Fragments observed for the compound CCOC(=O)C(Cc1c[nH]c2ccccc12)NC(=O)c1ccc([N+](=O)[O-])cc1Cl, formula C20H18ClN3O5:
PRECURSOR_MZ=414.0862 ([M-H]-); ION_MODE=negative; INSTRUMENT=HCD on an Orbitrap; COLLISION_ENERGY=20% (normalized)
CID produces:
285.026 100 | 128.034 68 | 249.050 63 | 203.008 62 | 98.995 41 | 155.985 41 | 238.985 21 | 41.998 16
